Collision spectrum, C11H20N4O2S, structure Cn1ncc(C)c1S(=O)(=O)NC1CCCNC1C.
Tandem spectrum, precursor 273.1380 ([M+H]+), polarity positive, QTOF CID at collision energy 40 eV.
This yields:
strong (>30%): 98.0969 [C6H12N+]
medium (5-30%): 70.0652 [C4H8N+] 96.0812 [C6H10N+] 83.0731 [C5H9N+]
weak (<5%): 81.0703 [C6H9+] 82.0650 [C5H8N+] 69.0698 [C5H9+] 79.0542 [C6H7+] 68.0493 [C4H6N+]
